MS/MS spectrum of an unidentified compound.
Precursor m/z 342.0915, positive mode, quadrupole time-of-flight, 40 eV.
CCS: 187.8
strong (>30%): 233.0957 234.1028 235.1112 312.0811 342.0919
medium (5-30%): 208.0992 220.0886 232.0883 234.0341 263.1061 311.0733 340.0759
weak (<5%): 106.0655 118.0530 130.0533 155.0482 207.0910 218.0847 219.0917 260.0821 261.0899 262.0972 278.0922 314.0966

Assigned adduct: [M+H]+. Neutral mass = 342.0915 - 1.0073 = 341.0842 Da.
Candidates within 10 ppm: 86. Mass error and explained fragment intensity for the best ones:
C10H20F4NO3PS +1.3 ppm, 81%
C17H15N3O3S +2.4 ppm, 96%
C9H16F5N3O3S +2.8 ppm, 95%
C9H19N5O5S2 +4.3 ppm, 71%
Rather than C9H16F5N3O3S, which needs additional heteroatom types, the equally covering C17H15N3O3S is selected (+2.4 ppm, RDBE 12).
Fragment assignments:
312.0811 C16H14N3O2S+, loss of formaldehyde (CH2O)
263.1061 C16H13N3O+, loss of CH3O2S
234.1028 C15H12N3+, loss of C2H4O3S
232.0883 C15H10N3+, loss of C2H6O3S
220.0886 C14H10N3+, loss of C3H6O3S
Q: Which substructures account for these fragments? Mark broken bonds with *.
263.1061 *c1ccc2ncnc(Nc3ccc4c(c3)COC4)c2c1
So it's CS(=O)(=O)c1ccc2ncnc(Nc3ccc4c(c3)COC4)c2c1, which fits C17H15N3O3S.
